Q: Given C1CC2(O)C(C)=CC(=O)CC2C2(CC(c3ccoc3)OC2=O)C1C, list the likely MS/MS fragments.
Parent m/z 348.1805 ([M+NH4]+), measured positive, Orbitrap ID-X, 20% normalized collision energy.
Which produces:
strong (>30%): 217.123 [C14H17O2+] 267.138 [C18H19O2+] 313.144 [C19H21O4+] 331.154 [C19H23O5+]
medium (5-30%): 121.065 [C8H9O+] 179.071 [C10H11O3+] 199.112 [C14H15O+] 245.117 [C15H17O3+] 285.149 [C18H21O3+]
weak (<5%): 135.081 [C9H11O+] 173.117 225.128 [C16H17O+] 227.107 [C15H15O2+] 249.128 [C18H17O+] 295.133 [C19H19O3+]
